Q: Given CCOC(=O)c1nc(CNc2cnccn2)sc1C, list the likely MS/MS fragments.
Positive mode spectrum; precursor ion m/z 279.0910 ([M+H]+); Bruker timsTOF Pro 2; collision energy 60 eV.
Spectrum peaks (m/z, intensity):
	68.980 | 21.8
	69.975 | 10.3
	79.030 | 69.8 (C4H3N2+)
	81.045 | 28.7 (C4H5N2+)
	82.996 | 39.5 (C4H3S+)
	100.022 | 8.5 (C4H6NS+)
	108.056 | 100.0 (C5H6N3+)
	110.006 | 43.9 (C5H4NS+)
	119.048 | 20.3
	126.001 | 15.2 (C5H4NOS+)
	138.001 | 16.9 (C6H4NOS+)
	171.067 | 7.4
